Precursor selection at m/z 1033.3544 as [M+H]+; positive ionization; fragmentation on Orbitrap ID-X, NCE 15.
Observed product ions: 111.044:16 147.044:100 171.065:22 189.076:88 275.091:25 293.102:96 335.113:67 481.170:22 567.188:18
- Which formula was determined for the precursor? C49H61O24+
- Major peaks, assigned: 481.170 C23H29O11+; 189.076 C8H13O5+; 171.065 C8H11O4+; 147.044 C9H7O2+; 111.044 C6H7O2+
- Molecular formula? C49H60O24
- What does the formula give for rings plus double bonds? 20
- Structural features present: ester, ketone, phenol, alcohol, glycoside, benzene ring
- SMILES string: OC1C(OC2C(c3c(O)cc(OC4OC(C)C(OC5OC(C)C(O)C(O)C5OC(C)=O)C(O)C4OC(=O)C=Cc4ccc(O)cc4)c(C(=O)CCc4ccc(O)cc4)c3O)OCC(O)C2O)OC(C)C(O)C1O
